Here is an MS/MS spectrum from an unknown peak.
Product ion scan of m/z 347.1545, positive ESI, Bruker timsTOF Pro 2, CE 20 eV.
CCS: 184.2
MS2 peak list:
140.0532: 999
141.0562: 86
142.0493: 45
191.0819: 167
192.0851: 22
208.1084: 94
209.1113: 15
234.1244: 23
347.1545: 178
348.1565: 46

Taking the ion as [M+H]+, the neutral mass is 347.1545 - 1.0073 = 346.1472 Da.
Mass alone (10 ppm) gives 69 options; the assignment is C17H22N4O2S, error +2.5 ppm, RDBE 9.
Breaking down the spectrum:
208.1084 C10H14N3O2+, loss of C7H9NS
191.0819 C10H11N2O2+, loss of C7H12N2S
140.0532 C7H10NS+, loss of C10H13N3O2
Substructure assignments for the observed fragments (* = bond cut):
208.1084 *NC(=O)c1cccnc1N1CCOCC1
191.0819 *C(=O)c1cccnc1N1CCOCC1
140.0532 *C(C)c1sc(C)nc1C
Structure: Cc1nc(C)c(C(C)NC(=O)c2cccnc2N2CCOCC2)s1 (C17H22N4O2S).
